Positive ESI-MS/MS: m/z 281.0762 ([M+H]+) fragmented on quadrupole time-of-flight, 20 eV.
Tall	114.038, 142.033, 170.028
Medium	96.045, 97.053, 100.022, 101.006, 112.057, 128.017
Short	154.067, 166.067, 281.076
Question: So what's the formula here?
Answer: C13H13FN2O2S
Question: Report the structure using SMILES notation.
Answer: Cc1cc(CSCC(=O)Nc2ccccc2F)on1
